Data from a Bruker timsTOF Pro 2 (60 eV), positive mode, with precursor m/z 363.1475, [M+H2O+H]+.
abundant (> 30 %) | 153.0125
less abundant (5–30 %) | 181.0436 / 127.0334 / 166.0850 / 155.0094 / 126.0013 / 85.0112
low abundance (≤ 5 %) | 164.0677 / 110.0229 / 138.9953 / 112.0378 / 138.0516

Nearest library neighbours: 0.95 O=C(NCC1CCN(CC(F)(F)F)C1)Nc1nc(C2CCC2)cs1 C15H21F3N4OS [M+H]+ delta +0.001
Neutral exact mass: 344.1307
Molecular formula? C17H20N4O2S
Top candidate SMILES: O=C1CN(C(=O)NCc2csc(CCc3ccccc3)n2)CCN1
